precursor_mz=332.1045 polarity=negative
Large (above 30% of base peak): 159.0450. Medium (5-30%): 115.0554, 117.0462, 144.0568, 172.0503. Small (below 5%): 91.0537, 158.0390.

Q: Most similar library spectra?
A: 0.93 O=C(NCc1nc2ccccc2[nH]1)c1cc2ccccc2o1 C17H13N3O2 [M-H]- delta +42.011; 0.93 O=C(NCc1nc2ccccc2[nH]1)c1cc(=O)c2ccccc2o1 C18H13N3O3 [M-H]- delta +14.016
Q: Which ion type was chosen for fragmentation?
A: [M-H]-
Q: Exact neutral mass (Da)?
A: 333.1113
Q: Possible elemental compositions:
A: C19H15N3O3 (+1.3 ppm), C10H21ClFN3O6 (+4.5 ppm), C9H21FN3O7P (+5.0 ppm); 70 CHNOPSFCl formulas within 10 ppm
Q: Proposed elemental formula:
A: C19H15N3O3
Q: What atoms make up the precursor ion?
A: C19H14N3O3-
Q: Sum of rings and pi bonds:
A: 14
Q: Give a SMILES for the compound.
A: Cc1ccc2oc(C(=O)NCc3nc4ccccc4[nH]3)cc(=O)c2c1
Q: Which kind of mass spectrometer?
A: Bruker timsTOF Pro 2
Q: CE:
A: 40 eV
Q: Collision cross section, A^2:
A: 184.2
